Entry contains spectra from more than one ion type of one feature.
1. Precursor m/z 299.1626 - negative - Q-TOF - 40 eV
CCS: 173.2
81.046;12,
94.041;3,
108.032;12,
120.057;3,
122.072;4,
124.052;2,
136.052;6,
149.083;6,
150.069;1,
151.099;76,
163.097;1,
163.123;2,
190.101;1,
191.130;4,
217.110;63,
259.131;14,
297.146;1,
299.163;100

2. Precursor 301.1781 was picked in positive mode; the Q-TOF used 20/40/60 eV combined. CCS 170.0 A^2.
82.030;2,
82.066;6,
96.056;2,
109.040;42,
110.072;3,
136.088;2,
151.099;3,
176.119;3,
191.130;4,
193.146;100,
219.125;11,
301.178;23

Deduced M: 300.1699 from 299.1626 as [M-H]-, 300.1708 from 301.1781 as [M+H]+.
What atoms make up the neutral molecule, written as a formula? C15H20N6O
Fragmentation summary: from the [M-H]- precursor, 259.131 C12H15N6O-, 217.110 C11H13N4O-, 151.099 C7H11N4-, 149.083 C7H9N4-, 81.046 C4H5N2-
Deduced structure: Cc1[nH]ncc1C(=O)N1CCC(c2nncn2C2CC2)CC1
Which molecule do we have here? 4-(4-cyclopropyl-4H-1,2,4-triazol-3-yl)-1-(5-methyl-1H-pyrazole-4-carbonyl)piperidine
